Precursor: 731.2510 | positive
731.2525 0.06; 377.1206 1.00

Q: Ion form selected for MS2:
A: [2M+Na]+
Q: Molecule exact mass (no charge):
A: 354.1304
Q: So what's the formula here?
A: C16H17F3N4O2
Q: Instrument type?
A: Bruker timsTOF Pro 2
Q: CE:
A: 20 eV
Q: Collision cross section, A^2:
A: 269.5
